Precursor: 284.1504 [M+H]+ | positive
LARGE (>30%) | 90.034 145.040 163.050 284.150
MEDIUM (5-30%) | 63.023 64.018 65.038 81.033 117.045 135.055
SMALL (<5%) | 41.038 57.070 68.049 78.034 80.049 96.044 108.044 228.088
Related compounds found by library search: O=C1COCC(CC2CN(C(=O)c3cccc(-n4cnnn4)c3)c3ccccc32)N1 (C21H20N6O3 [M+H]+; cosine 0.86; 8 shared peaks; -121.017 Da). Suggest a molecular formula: C15H17N5O. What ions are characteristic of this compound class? 57.070 = butyl cation. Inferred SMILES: N(C(=O)c1ncn2ccccc12)c1cnn(CC(C)C)c1. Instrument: Orbitrap ID-X, MSn scans merged into one pseudo-MS2. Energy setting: merged NCE 20/30/40/60.
